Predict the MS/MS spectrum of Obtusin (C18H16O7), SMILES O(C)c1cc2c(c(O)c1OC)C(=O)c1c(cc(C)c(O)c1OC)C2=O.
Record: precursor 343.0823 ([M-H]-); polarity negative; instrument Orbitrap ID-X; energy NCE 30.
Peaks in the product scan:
313.034 (21, C16H9O7-), 328.058 (100, C17H12O7-), 343.081 (17, C18H15O7-)
